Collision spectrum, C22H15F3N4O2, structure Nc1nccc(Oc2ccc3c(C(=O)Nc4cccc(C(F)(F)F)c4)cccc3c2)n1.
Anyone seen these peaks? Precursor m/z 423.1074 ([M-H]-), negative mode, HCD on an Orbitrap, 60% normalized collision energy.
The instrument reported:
{"mz_values": [41.998, 68.014, 92.025, 110.036, 143.050, 186.016, 330.073],
 "intensity_values": [50, 82, 543, 1000, 512, 88, 201]}
